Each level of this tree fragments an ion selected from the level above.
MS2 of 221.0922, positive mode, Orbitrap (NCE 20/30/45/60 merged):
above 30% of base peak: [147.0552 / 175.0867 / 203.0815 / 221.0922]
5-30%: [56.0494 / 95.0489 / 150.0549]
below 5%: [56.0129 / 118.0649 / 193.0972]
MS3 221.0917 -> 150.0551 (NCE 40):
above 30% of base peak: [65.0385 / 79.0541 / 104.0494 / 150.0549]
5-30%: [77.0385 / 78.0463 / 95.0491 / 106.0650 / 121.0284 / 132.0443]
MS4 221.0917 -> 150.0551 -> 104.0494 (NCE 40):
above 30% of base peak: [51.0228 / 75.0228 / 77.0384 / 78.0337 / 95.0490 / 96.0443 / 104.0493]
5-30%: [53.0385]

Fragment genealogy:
C11H13N2O3+ -(C3H5NO)-> C8H8NO2+ -(CH2O2)-> C7H6N+
Name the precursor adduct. [M+H]+
Q: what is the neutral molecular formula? C11H12N2O3
Predicted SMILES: O=C(O)c1cccc(N2CCCNC2=O)c1
